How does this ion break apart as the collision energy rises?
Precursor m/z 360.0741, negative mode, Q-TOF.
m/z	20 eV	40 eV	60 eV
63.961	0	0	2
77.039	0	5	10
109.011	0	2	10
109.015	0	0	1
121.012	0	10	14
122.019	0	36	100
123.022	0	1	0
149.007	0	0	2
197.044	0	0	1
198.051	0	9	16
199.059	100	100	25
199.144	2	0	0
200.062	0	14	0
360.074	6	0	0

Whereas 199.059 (C13H11S-) is the most intense fragment under gentle conditions, 122.019 (C7H6S-) prevails under harsh ones.
Ion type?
[M-H]-
Which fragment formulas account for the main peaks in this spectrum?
199.059 C13H11S-; 198.051 C13H10S-; 122.019 C7H6S-; 121.012 C7H5S-; 77.039 C6H5-
Molecular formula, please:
C18H19NO3S2
In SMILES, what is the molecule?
O=C(NC1CCS(=O)(=O)C1)C(Sc1ccccc1)c1ccccc1
Identify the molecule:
N-(1,1-dioxo-1lambda6-thiolan-3-yl)-2-phenyl-2-(phenylsulfanyl)acetamide
